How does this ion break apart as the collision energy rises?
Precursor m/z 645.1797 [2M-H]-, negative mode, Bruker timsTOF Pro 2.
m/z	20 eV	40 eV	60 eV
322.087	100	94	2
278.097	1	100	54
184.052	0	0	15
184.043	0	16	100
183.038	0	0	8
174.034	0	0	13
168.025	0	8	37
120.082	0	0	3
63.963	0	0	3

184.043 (C8H10NO2S-) becomes the base peak at high energy, while 322.087 (C14H16N3O4S-) holds that role at low energy.
{"fragments": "322.087 C14H16N3O4S-; 278.097 C13H16N3O2S-; 184.043 C8H10NO2S-; 174.034 C5H8N3O2S-", "formula": "C14H17N3O4S", "smiles": "CCc1ccc(S(=O)(=O)NCc2cnn(C)c2)cc1C(=O)O"}
